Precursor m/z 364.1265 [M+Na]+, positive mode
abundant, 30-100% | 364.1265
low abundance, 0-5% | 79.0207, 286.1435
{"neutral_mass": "341.1376", "formula": "C18H19N3O4", "smiles": "O=C(Cc1ccc2c(c1)OCO2)NCCn1nc2c(cc1=O)CCC2", "instrument": "Orbitrap ID-X", "collision_energy": "NCE 20"}
